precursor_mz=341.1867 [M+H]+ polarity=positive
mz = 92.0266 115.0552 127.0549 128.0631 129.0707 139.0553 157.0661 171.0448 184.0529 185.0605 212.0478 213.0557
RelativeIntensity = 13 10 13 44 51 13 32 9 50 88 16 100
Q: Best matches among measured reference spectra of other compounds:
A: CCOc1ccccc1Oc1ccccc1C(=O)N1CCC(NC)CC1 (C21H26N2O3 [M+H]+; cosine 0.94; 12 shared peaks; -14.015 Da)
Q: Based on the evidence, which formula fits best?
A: C20H24N2O3
Q: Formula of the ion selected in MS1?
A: C20H25N2O3+
Q: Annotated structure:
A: CCOc1ccccc1Oc1ccccc1C(=O)N1CCC(CN)C1
Q: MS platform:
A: Bruker timsTOF Pro 2
Q: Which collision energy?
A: 60 eV
Q: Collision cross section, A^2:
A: 179.5
